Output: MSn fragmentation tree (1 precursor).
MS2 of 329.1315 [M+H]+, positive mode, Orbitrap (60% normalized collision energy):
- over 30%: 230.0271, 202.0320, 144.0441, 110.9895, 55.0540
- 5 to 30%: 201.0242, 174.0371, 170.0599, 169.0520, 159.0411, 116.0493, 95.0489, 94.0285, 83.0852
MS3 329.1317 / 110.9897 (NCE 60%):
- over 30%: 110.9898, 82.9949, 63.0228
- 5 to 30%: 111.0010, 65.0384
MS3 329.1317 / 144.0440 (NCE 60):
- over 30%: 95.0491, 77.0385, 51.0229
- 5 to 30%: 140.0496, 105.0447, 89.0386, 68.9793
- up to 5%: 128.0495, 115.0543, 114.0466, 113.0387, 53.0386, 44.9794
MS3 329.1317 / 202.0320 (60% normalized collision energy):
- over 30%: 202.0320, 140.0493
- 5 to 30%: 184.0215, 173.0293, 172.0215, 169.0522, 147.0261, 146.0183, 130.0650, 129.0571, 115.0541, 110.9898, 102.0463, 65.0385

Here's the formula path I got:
C18H21N2O2S+, minus C13H18N2O gives C5H3OS+
C18H21N2O2S+, minus C9H15NOS gives C9H6NO+
C18H21N2O2S+, minus C7H13NO gives C11H8NOS+
1. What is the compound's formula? C18H20N2O2S
2. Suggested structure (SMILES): CC1CCN(C(=O)c2cccc(NC(=O)c3cccs3)c2)CC1
3. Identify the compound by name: N-{3-[(4-methylpiperidin-1-yl)carbonyl]phenyl}thiophene-2-carboxamide
